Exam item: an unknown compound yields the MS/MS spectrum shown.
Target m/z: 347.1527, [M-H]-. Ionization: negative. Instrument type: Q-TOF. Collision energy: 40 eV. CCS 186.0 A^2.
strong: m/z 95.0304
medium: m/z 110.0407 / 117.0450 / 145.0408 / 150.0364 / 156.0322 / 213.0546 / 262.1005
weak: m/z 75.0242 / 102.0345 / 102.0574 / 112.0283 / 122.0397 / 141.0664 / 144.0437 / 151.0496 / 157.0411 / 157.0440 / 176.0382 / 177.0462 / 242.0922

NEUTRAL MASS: 348.1598
PRECURSOR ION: C17H20FN4O3-
FRAGMENTS: 262.1005 C13H13FN3O2-; 242.0922 C13H12N3O2-; 156.0322 C9H4N2O-; 112.0283 C4H4N2O2-; 95.0304 C6H4F-
FORMULA: C17H21FN4O3
RDBE: 9
GROUPS: amide; benzene ring; pyrazole; aryl fluoride
SMILES: CCN(CC(=O)NC(C)C)C(=O)c1nn(-c2ccccc2F)cc1O
